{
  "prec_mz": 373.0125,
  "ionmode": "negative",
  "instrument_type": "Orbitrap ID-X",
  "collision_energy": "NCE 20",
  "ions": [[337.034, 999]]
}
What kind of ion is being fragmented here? [M+Cl]-
Give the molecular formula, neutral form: C16H10ClF3N2O
Formula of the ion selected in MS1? C16H10Cl2F3N2O-
Total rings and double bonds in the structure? 11
Which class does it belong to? Aminoquinolines and derivatives
Resolved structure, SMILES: FC(F)(F)Oc1ccc(Nc2ccc3cccc(Cl)c3n2)cc1
